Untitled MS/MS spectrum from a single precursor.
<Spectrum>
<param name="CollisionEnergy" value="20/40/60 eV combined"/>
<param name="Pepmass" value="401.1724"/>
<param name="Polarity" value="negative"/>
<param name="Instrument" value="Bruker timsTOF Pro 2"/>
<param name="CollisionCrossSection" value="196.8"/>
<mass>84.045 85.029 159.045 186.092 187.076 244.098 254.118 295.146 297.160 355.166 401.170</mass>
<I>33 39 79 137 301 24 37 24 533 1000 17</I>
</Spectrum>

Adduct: [M+HCOO]-
Formula: C20H24N2O4
Smiles: O=C(COc1ccc2oc3c(c2c1)CCCC3)NCCNC(=O)C1CC1
